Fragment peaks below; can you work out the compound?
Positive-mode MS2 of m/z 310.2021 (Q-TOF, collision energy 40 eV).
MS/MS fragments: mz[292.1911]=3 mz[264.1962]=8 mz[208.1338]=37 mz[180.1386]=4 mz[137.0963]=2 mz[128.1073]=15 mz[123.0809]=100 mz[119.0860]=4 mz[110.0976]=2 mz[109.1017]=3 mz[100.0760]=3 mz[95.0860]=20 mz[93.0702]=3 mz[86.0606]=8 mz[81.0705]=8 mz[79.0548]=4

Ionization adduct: [M+H]+
Exact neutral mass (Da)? 309.1940
What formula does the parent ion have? C17H28NO4+
Major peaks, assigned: 208.1338 C12H18NO2+, 123.0809 C8H11O+, 95.0860 C7H11+
Formula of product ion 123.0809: C8H11O+
The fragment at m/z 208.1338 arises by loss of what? C5H10O2
Proposed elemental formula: C17H27NO4
Number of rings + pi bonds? 5
Groups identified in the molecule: carboxylic acid, amide
Please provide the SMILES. O=C(O)CC1(CC(=O)N2CCOCC3(CC3)C2)CCCCC1
